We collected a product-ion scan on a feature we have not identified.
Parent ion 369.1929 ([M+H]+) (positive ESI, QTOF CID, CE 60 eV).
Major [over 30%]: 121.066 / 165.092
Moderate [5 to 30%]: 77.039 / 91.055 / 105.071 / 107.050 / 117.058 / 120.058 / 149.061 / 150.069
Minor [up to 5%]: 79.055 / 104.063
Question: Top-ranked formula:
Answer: C20H24N4O3
Question: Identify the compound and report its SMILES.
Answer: COc1cc(C)c(CN(C)Cc2c(O)nnn2-c2ccccc2)cc1OC
